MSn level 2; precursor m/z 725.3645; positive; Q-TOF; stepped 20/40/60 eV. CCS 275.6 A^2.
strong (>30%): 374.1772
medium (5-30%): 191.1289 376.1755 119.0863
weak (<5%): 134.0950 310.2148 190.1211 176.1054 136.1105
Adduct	[2M+Na]+
Formula	C19H29NO3S
Smiles	C1CC(C)CCC1NC(=O)C(C)S(=O)(=O)Cc1cc(C)ccc1C
